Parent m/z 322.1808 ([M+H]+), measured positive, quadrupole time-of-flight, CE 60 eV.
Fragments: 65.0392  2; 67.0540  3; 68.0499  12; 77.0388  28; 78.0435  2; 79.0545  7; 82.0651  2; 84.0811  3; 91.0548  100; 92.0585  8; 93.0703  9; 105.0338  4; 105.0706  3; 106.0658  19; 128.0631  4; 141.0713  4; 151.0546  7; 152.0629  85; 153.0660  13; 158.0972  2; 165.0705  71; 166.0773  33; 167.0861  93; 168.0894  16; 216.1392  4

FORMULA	C21H23NO2
GROUPS	amide; alcohol; benzene ring; piperidine; pyrrolidine
SMILES	O=C(C(c1ccccc1)c1ccccc1)N1C2CCC1CC(O)C2
